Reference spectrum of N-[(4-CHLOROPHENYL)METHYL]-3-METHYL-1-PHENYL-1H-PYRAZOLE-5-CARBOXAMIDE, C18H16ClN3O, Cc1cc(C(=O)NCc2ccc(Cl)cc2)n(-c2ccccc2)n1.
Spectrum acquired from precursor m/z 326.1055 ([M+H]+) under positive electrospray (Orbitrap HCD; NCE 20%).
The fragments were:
- low abundance (<5%): 159.0911 [C10H11N2+] 185.0705 [C11H9N2O+]
- less abundant (5-30%): 125.0147 [C7H6Cl+]
- abundant (>30%): 326.1054 [C18H17ClN3O+]
